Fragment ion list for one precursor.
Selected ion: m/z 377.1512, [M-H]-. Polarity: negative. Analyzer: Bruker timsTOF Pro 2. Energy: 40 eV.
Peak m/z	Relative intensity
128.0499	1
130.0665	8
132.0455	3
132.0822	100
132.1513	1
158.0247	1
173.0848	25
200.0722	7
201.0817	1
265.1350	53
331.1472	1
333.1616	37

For [M-H]- the neutral molecule weighs 377.1512 + 1.0073 = 378.1585.
Considering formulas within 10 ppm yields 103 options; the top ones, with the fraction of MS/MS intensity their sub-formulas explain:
C15H22N8O2S -0.4 ppm, 100%
C22H22N2O4 +1.4 ppm, 100%
C19H23FN2O5 -1.6 ppm, 100%
C17H23ClN6O2 +3.6 ppm, 100%
C16H23N6O3P +4.1 ppm, 100%
Parsimony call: C22H22N2O4 (+1.4 ppm, RDBE 13) beats C15H22N8O2S, which covers the fragments equally but needs more heteroatom kinds.
Annotated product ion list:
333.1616 C21H21N2O2-, loss of carbon dioxide (CO2)
265.1350 C17H17N2O-, loss of C5H4O3
200.0722 C12H10NO2-, loss of C10H11NO2
173.0848 C11H11NO-, loss of C11H10NO3
132.0822 C9H10N-, loss of C13H11NO4
132.0455 C8H6NO-, loss of C14H15NO3
130.0665 C9H8N-, loss of C13H13NO4
Structural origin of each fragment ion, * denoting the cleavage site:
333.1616 *C1(C(=O)Nc2ccc(CC(=O)N3CCCc4ccccc43)cc2)CC1
265.1350 *Nc1ccc(CC(=O)N2CCCc3ccccc32)cc1
173.0848 *CC(=O)N1CCCc2ccccc21
132.0822 *N1CCCc2ccccc21
Conclusion: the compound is O=C(Cc1ccc(NC(=O)C2(C(=O)O)CC2)cc1)N1CCCc2ccccc21, formula C22H22N2O4.
